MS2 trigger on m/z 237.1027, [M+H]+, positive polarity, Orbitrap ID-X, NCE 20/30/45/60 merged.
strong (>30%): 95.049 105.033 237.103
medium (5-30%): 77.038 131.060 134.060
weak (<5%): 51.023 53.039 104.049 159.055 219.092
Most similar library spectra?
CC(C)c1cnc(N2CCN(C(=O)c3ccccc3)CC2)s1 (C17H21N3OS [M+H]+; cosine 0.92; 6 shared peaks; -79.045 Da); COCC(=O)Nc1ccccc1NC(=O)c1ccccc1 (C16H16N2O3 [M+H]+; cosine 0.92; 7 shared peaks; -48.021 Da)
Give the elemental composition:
C15H12N2O
What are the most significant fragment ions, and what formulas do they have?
131.060 C8H7N2+, 105.033 C7H5O+, 77.038 C6H5+
How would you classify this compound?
Indoles
Any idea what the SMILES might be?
O=C(Nc1ccc2[nH]ccc2c1)c1ccccc1
Name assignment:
N-(1H-indol-5-yl)benzamide
